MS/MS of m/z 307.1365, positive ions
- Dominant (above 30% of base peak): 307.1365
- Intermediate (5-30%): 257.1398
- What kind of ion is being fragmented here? [M+H]+
- Give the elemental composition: C15H16F2N4O
- Annotated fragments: 257.1398 C14H17N4O+
- Which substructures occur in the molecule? amide, pyridine, piperidine, pyrazole
- SMILES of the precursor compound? O=C(Cn1ncc2ncccc21)N1CCC2(CC1)CC2(F)F
- Instrument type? Orbitrap ID-X
- CE: NCE 20%
